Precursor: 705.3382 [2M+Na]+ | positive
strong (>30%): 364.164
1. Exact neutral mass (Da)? 341.1739
2. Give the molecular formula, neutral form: C19H23N3O3
3. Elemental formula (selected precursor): C38H46N6NaO6+
4. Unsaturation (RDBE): 10
5. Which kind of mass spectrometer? Bruker timsTOF Pro 2
6. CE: 40 eV
7. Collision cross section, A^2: 261.5
